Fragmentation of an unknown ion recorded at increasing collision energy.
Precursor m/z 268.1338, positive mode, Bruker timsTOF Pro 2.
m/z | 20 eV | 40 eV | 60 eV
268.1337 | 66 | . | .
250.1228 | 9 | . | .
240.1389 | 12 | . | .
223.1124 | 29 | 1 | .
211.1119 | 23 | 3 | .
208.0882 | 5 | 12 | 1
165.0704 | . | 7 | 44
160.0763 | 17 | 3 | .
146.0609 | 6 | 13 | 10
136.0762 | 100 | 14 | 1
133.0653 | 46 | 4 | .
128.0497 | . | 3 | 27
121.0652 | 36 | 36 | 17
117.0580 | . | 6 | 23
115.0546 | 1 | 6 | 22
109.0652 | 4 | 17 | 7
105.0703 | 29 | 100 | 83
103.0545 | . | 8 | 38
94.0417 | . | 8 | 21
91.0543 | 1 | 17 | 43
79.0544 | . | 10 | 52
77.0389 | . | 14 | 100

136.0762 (C8H10NO+) rules the low-energy spectrum, and 77.0389 (C6H5+) rules the high-energy one.
Anyone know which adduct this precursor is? [M+H]+. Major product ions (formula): 240.1389 C16H18NO+; 208.0882 C15H12O+; 160.0763 C10H10NO+; 146.0609 C9H8NO+; 136.0762 C8H10NO+; 133.0653 C9H9O+; 128.0497 C9H6N+; 121.0652 C8H9O+. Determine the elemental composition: C17H17NO2. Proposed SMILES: COc1cccc(CNC(=O)C2Cc3ccccc32)c1.
